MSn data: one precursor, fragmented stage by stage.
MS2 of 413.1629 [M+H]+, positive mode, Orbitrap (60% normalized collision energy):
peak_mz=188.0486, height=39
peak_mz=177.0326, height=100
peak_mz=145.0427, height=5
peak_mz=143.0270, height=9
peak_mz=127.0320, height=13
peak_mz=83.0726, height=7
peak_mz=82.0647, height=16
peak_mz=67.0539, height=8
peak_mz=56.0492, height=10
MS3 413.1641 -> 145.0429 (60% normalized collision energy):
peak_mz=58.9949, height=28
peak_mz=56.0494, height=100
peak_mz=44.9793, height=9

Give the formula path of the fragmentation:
C21H25N4O3S+ -(C16H16N2O2)-> C5H9N2OS+
Formula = C21H24N4O3S
Smiles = CCn1cnc(S(=O)(=O)N2CCC(C(=O)Nc3cccc4ccccc34)CC2)c1
Name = 1-[(1-ETHYL-1H-IMIDAZOL-4-YL)SULFONYL]-N-(NAPHTHALEN-1-YL)PIPERIDINE-4-CARBOXAMIDE
